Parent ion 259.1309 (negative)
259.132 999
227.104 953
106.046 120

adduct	[M-H]-
neutral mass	260.1386
formula	C12H16N6O
groups	methoxy, pyrrolidine, pyrimidine
smiles	COC1CN(c2nccc(C)n2)CC1c1c[nH]nn1
instrument	Bruker timsTOF Pro 2
collision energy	20/40 eV combined
ccs	168.7
